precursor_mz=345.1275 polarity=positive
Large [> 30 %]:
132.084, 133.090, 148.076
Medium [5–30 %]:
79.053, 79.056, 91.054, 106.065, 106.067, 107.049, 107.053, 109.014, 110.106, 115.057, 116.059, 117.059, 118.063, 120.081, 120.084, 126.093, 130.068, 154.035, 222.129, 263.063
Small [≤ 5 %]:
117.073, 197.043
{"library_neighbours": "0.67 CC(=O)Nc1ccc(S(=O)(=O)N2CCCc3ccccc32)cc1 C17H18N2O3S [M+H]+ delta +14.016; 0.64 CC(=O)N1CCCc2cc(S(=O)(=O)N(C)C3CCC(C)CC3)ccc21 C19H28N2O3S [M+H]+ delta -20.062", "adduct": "[M+H]+", "formula": "C18H20N2O3S", "fragments": "148.076 C9H10NO+, 133.090 C9H11N+, 120.081 C8H10N+, 118.063 C8H8N+, 106.065 C7H8N+, 91.054 C7H7+, 79.053 C6H7+", "diagnostic_ions": "91.054 = benzyl/tropylium", "smiles": "CC(=O)Nc1cc(S(=O)(=O)NC2CC2c2ccccc2)ccc1C", "instrument": "Bruker timsTOF Pro 2", "collision_energy": "40 eV", "ccs": "181.4"}
